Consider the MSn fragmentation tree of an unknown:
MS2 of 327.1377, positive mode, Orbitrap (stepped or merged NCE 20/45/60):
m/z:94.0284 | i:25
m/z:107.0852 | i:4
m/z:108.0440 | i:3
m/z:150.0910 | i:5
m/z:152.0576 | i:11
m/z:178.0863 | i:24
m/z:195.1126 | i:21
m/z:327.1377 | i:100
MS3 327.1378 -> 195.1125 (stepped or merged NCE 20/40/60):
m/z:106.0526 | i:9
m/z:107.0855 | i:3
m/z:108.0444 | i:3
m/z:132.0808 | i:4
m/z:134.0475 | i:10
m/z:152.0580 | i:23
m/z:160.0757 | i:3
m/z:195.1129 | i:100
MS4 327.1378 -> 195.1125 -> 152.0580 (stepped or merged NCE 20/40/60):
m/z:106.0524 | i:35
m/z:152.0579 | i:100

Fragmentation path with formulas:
C15H23N2O4S+ -(C5H8O2S)-> C10H15N2O2+ -(C3H7)-> C7H8N2O2+
Adduct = [M+H]+
Formula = C15H22N2O4S
Smiles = CC(C)Cc1cc(C(=O)NC2(C)CCS(=O)(=O)C2)cc(=O)[nH]1
